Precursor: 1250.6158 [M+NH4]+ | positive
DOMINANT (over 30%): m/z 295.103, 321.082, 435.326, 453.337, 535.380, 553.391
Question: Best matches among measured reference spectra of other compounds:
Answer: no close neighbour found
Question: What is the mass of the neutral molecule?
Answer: 1232.5826
Question: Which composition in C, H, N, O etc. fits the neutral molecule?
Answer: C59H92O27
Question: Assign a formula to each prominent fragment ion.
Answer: 553.391 C35H53O5+, 321.082 C12H17O10+, 295.103 C11H19O9+
Question: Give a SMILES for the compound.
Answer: CC=C(C)C(=O)OC1C(OC(C)=O)C2(CO)C(CC1(C)C)C1=CCC3C4(C)CCC(OC5OC(C(=O)O)C(O)C(OC6OCC(O)C(OC7OCC(O)C(O)C7O)C6O)C5OC5OC(CO)C(O)C(O)C5O)C(C)(C)C4CCC3(C)C1(C)C(O)C2O
Question: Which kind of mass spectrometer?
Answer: Orbitrap ID-X
Question: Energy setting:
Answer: 15% (normalized)
